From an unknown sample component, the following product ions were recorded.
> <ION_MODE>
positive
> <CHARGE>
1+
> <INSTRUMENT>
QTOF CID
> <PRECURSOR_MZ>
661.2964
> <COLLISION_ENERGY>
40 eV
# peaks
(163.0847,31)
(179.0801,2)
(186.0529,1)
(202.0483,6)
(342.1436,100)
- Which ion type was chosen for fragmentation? [2M+Na]+
- Molecular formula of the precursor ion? C32H42N6NaO8+
- Assigned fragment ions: 342.1436 C16H21N3NaO4+
- Identify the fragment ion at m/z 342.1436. C16H21N3NaO4+
- Anyone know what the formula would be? C16H21N3O4
- What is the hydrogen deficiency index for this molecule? 8
- Key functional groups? amide; methoxy; benzene ring
- Molecular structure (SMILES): CCC(CC)C(=O)Nc1nonc1-c1ccc(OC)c(OC)c1
